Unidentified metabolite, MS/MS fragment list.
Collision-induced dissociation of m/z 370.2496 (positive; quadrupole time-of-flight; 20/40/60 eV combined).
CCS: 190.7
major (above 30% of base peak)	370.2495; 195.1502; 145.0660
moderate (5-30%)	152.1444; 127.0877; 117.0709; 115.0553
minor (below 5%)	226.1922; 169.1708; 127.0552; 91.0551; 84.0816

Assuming [M+H]+, what neutral mass results? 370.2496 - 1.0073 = 369.2423 Da.
32 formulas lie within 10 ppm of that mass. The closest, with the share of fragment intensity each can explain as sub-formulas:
C22H31N3O2 +1.9 ppm, 100%
C17H32ClN7 +4.2 ppm, 88%
C15H28FN9O +6.1 ppm, 98%
Top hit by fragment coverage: C22H31N3O2 [+1.9 ppm, RDBE 9]
Major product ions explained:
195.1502 C11H19N2O+, loss of C11H13NO
152.1444 C10H18N+, loss of C12H14N2O2
145.0660 C10H9O+, loss of C12H23N3O
127.0877 C6H11N2O+, loss of C16H21NO
117.0709 C9H9+, loss of C13H23N3O2
115.0553 C9H7+, loss of C13H25N3O2
91.0551 C7H7+, loss of C15H25N3O2
84.0816 C5H10N+, loss of C17H22N2O2; tetrahydropyridinium (piperidine type)
Suggested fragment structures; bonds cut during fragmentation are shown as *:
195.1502 *C(=O)NC1CCN(C2CCCC2)CC1
152.1444 *C1CCN(C2CCCC2)CC1
145.0660 *C(C)c1cc2ccccc2o1
127.0877 *C(=O)NC1CCN(*)CC1
Solution: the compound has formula C22H31N3O2 and SMILES CC(c1cc2ccccc2o1)N(C)C(=O)NC1CCN(C2CCCC2)CC1.
The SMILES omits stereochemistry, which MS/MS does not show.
